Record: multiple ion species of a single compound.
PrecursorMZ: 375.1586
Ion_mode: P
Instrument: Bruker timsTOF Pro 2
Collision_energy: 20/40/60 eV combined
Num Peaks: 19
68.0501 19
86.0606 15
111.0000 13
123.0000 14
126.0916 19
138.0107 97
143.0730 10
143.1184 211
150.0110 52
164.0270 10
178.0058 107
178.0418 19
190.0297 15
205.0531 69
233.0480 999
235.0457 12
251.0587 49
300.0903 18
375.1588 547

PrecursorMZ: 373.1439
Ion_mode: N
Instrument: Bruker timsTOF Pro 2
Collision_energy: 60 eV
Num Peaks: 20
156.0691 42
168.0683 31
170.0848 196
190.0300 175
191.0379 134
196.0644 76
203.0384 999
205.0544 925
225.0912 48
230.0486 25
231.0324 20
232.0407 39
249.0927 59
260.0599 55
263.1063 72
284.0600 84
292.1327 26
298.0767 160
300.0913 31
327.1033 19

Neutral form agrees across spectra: 374.1513 from 375.1586 as [M+H]+; 374.1512 from 373.1439 as [M-H]-.
Question: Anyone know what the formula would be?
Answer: C19H23ClN4O2
Question: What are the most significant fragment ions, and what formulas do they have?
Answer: from the [M+H]+ precursor, 233.0480 C12H10ClN2O+, 205.0531 C11H10ClN2+, 143.1184 C7H15N2O+
Question: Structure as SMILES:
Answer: CCc1[nH]c(-c2ccc(Cl)cc2)nc1C(=O)N1CC2OCCN(C)C2C1
Question: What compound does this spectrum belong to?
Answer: 4-[(4aS,7aR)-4-methyl-octahydropyrrolo[3,4-b][1,4]oxazine-6-carbonyl]-2-(4-chlorophenyl)-5-ethyl-1H-imidazole
